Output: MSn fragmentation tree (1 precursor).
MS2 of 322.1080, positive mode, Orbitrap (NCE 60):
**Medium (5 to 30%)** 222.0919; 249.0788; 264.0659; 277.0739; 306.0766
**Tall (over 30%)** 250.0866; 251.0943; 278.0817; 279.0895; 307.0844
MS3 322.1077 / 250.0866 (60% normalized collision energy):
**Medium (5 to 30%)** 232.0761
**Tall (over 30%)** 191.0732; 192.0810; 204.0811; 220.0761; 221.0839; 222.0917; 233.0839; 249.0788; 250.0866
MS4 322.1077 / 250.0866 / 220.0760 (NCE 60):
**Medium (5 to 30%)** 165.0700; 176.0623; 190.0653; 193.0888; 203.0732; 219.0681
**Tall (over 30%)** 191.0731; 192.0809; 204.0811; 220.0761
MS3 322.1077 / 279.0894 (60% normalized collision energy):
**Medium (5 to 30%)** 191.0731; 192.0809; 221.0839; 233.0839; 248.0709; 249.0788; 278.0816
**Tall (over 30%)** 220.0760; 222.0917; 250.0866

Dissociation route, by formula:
C19H16NO4+, minus C3H4O2 gives C16H12NO2+, minus CH2O gives C15H10NO+
C19H16NO4+, minus C2H3O gives C17H13NO3+
- Anyone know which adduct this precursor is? [M]+
- State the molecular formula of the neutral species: C19H16NO4+
- NPClassifier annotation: Alkaloids > Tyrosine alkaloids > Protoberberine alkaloids
- Structural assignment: COc1cc2c(cc1O)CC[n+]1cc3c4c(ccc3cc1-2)OCO4
- Name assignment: Groenlandicine
